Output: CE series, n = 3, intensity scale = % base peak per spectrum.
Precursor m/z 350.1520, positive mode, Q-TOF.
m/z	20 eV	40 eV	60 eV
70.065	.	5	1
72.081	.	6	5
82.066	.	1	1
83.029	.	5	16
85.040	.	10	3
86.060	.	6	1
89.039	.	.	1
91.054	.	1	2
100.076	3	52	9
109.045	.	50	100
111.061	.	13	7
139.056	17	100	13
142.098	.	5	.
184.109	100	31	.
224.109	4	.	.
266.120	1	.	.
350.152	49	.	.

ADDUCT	[M+H]+
FRAGMENTS	139.056 C8H8FO+, 111.061 C7H8F+, 109.045 C7H6F+, 100.076 C5H10NO+, 85.040 C3H5N2O+, 83.029 C5H4F+
FORMULA	C17H20FN3O4
SMILES	COc1ccc(F)cc1CC(=O)N1CC(C)OC(c2nnc(C)o2)C1
